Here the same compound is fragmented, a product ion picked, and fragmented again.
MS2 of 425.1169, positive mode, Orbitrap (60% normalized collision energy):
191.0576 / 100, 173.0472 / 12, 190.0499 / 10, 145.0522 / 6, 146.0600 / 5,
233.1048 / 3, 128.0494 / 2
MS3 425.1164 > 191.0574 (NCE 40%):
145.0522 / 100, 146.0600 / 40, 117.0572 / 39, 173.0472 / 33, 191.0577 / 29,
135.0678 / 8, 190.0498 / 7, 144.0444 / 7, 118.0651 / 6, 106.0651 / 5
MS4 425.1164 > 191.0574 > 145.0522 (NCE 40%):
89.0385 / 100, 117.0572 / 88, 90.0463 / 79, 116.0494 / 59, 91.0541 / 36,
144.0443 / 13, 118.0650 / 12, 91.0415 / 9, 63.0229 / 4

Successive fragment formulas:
C22H21N2O5S+ -(C12H12NO2S)-> C10H9NO3+ -(CH2O2)-> C9H7NO+
ADDUCT: [M+H]+
FORMULA: C22H20N2O5S
SMILES: Cc1oc2ccc(NS(=O)(=O)c3cccc4cccnc34)cc2c1C(=O)OC(C)C
